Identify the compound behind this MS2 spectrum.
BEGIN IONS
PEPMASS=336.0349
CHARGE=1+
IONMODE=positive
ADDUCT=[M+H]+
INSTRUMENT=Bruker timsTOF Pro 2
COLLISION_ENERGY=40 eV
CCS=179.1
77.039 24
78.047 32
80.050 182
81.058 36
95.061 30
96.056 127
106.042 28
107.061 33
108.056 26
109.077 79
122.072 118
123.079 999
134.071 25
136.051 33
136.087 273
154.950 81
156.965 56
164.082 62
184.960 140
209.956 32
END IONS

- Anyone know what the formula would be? C14H14BrN3O2
- Structure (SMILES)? O=C(COc1ccc(Br)cc1)Nc1cc(C2CC2)n[nH]1
